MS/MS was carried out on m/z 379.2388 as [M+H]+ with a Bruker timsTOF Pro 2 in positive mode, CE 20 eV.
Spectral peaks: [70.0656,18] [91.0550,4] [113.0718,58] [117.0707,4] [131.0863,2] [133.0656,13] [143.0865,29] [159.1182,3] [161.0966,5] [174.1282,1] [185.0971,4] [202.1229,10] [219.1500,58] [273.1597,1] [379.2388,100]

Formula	C24H30N2O2
Rdbe	11
Smiles	Cc1cccc(C)c1C1CCCN1C(=O)NC(c1ccccc1)C1CCOC1
